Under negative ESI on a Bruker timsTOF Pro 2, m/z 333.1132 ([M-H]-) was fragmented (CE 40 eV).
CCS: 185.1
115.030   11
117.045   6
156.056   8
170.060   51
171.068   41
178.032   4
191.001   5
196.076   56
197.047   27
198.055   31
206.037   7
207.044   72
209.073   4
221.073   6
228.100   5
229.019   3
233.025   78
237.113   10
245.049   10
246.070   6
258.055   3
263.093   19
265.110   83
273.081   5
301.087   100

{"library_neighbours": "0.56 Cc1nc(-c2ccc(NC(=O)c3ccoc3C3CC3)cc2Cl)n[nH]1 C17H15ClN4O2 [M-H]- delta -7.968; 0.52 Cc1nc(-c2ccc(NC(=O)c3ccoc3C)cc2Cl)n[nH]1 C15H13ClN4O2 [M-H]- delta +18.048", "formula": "C16H19ClN4O2", "rdbe": "9", "smiles": "COCCC1(C(=O)Nc2ccc(-c3n[nH]c(C)n3)c(Cl)c2)CC1"}
